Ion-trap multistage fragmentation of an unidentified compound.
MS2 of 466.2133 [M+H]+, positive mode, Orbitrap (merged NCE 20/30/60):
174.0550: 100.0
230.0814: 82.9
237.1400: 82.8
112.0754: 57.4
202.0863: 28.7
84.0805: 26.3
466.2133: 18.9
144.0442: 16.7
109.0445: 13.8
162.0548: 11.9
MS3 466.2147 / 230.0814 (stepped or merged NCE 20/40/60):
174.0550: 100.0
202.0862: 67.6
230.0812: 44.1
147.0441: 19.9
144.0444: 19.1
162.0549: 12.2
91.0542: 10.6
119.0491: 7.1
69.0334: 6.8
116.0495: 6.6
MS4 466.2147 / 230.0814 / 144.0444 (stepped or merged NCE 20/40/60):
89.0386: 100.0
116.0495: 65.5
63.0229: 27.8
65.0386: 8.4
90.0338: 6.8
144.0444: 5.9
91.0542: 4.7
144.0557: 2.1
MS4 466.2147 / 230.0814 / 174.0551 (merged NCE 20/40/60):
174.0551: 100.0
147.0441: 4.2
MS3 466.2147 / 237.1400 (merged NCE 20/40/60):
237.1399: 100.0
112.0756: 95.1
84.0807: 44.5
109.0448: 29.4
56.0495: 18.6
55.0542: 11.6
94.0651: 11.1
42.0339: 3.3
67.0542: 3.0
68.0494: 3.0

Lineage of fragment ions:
C26H29FN3O4+, minus C13H17FN2O gives C13H12NO3+, minus C4H6O2 gives C9H6NO+
C26H29FN3O4+, minus C13H17FN2O gives C13H12NO3+, minus C3H4O gives C10H8NO2+
C26H29FN3O4+, minus C13H11NO3 gives C13H18FN2O+
{"formula": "C26H28FN3O4", "smiles": "C(=O)(NCc1ccc(F)cc1)C1CCN(C(=O)CCCN2C(=O)c3ccc(C)cc3C2=O)CC1"}
